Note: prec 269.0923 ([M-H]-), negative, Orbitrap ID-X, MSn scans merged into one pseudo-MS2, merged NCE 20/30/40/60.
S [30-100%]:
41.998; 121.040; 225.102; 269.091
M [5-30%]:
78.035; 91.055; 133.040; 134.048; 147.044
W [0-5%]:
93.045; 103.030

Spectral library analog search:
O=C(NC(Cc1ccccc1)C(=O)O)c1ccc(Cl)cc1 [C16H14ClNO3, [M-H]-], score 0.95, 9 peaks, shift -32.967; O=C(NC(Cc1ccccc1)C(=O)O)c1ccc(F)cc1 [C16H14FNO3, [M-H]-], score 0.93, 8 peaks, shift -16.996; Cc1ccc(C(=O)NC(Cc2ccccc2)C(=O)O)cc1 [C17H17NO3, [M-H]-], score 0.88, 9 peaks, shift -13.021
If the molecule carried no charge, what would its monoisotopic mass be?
270.1004
Assigned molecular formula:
C15H14N2O3
Characteristic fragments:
41.998 = cyanate
Which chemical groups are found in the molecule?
carboxylic acid; amide; benzene ring; pyridine
Top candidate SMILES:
O=C(NC(Cc1ccccc1)C(=O)O)c1cccnc1
